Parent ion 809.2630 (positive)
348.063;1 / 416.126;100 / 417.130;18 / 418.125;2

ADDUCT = [2M+Na]+
NEUTRAL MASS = 393.1358
FORMULA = C18H23N3O5S
INSTRUMENT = Bruker timsTOF Pro 2
COLLISION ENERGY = 20/40/60 eV combined
CCS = 289.5
